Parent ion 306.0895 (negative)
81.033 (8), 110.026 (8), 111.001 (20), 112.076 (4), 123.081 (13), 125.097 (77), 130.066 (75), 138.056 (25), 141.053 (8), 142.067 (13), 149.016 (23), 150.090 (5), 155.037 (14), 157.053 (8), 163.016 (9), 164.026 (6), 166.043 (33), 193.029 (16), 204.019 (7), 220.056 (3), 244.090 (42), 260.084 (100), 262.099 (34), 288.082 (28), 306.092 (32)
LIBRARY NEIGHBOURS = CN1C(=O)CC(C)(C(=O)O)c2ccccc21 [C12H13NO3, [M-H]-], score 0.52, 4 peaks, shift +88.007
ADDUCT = [M-H]-
FORMULA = C16H18ClNO3
PRECURSOR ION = C16H17ClNO3-
FRAGMENTS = 260.084 C15H15ClNO-, 244.090 C15H15ClN-, 130.066 C9H8N-
RDBE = 8
SMILES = O=C(O)C1CCC(C(=O)NC2(c3cccc(Cl)c3)CC2)C1
INSTRUMENT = Bruker timsTOF Pro 2
COLLISION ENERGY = 40 eV
CCS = 186.9
